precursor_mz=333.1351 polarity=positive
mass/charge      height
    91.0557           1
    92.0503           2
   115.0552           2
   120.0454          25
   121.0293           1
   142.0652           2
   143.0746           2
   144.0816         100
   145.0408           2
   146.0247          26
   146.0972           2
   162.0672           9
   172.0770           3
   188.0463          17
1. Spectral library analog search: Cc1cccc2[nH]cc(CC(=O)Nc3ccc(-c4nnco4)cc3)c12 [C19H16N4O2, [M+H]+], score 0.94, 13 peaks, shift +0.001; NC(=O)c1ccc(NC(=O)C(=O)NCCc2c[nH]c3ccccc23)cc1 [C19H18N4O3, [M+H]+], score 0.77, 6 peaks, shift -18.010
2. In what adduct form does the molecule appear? [M+H]+
3. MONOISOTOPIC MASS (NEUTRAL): 332.1273
4. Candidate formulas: C19H16N4O2 (+1.5 ppm), C16H17FN4O3 (-1.9 ppm), C10H25ClN4O4S (-2.0 ppm), C9H23ClFN6O2P (-4.3 ppm); 65 CHNOPSFCl formulas within 10 ppm
5. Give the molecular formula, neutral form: C19H16N4O2
6. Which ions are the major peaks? 188.0463 C9H6N3O2+; 144.0816 C10H10N+; 120.0454 C7H6NO+
7. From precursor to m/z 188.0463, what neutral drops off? C10H11N
8. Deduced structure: Cc1ccc2c(CC(=O)Nc3ccc(-c4nnco4)cc3)c[nH]c2c1
9. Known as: 2-(6-methyl-1H-indol-3-yl)-N-[4-(1,3,4-oxadiazol-2-yl)phenyl]acetamide
10. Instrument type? Bruker timsTOF Pro 2
11. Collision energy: 40 eV
12. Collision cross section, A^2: 187.6
